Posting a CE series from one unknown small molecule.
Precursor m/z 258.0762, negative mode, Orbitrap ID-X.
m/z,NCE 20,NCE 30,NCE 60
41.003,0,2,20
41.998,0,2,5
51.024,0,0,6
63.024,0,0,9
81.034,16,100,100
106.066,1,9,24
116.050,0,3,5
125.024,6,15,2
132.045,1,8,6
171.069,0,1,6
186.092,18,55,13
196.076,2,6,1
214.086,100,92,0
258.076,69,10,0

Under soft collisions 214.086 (C13H12NO2-) leads; under hard collisions 81.034 (C5H5O-) leads.
{"adduct": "[M-H]-", "fragments": "214.086 C13H12NO2-, 186.092 C12H12NO-, 106.066 C7H8N-, 81.034 C5H5O-", "formula": "C14H13NO4", "smiles": "OC(=O)c1cccc(C)c1NC(=O)c1ccoc1C", "name": "3-methyl-2-(2-methylfuran-3-amido)benzoic acid"}
